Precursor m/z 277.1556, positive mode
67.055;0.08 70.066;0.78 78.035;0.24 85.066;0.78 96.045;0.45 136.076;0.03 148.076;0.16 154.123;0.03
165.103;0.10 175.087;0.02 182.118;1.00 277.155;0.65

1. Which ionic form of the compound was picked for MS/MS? [M+H]+
2. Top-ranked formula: C15H20N2O3
3. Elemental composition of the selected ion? C15H21N2O3+
4. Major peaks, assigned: 182.118 C10H16NO2+, 165.103 C9H13N2O+, 148.076 C9H10NO+, 96.045 C5H6NO+, 85.066 C5H9O+, 78.035 C5H4N+, 70.066 C4H8N+, 67.055 C5H7+
5. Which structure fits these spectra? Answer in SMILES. CC1CCC(C(=O)N2CCC(Oc3ccccn3)C2)O1
6. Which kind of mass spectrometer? Bruker timsTOF Pro 2
7. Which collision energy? 20/40/60 eV combined
8. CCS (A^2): 163.8
